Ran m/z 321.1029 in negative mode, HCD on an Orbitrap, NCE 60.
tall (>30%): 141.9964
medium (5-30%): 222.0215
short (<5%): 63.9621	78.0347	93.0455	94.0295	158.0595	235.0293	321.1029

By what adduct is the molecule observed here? [M-H]-. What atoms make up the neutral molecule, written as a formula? C14H18N4O3S. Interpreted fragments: 222.0215 C8H6N4O2S-, 141.9964 C5H4NO2S-, 63.9621 O2S-. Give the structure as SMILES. n1cccc(S(=O)(=O)Nc2cnn(CC3CCCCO3)c2)c1.
